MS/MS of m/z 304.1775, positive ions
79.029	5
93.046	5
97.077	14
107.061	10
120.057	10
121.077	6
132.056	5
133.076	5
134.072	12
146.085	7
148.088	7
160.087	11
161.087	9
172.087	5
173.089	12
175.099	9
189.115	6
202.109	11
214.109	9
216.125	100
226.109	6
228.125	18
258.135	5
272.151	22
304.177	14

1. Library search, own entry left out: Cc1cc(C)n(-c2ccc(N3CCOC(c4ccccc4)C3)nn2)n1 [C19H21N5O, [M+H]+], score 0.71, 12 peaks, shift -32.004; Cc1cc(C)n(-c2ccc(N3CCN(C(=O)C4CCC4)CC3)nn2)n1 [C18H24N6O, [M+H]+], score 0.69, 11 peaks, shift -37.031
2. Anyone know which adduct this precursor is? [M+H]+
3. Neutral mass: 303.1695
4. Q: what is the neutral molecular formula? C15H21N5O2
5. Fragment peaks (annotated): 272.151 C14H18N5O+; 228.125 C12H14N5+; 216.125 C11H14N5+
6. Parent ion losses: CH4O (methanol) to 272.151
7. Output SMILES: COCC1CN(c2ccc(-n3nc(C)cc3C)nn2)CCO1
8. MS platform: Bruker timsTOF Pro 2
9. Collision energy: 40 eV
10. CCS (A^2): 171.8
